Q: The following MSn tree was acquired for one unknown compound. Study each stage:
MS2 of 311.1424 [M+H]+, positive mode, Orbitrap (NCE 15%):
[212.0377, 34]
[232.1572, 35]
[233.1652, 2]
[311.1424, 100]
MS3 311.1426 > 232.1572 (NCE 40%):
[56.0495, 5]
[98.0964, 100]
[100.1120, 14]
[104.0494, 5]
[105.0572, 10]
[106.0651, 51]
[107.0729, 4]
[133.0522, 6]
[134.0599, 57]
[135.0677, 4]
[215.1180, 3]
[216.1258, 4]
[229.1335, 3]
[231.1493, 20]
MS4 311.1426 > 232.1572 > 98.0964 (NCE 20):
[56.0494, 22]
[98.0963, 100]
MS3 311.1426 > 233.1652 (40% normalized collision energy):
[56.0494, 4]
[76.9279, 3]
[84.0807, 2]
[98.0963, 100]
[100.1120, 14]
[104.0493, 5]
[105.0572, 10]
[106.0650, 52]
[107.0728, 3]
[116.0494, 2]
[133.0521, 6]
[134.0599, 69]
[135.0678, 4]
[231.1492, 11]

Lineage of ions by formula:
C15H23N2O3S+ -(CH3O2S)-> C14H20N2O+ -(C8H8NO)-> C6H12N+
C15H23N2O3S+ -(CH2O2S)-> C14H21N2O+
1. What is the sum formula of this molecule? C15H22N2O3S
2. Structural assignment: CC1CCN(C(=O)c2ccccc2N(C)S(C)(=O)=O)CC1
